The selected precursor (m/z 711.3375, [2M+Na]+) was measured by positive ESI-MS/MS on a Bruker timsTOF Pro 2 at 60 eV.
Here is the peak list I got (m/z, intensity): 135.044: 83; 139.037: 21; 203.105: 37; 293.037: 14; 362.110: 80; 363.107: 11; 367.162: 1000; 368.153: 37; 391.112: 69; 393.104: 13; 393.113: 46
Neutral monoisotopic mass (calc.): 344.1736. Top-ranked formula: C19H24N2O4. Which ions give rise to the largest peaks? 367.162 C19H24N2NaO4+, 203.105 C11H16NaO2+, 135.044 C8H7O2+. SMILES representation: O=C1CCN(C(=O)C2(c3ccc4c(c3)OCO4)CCCCC2)CCN1.
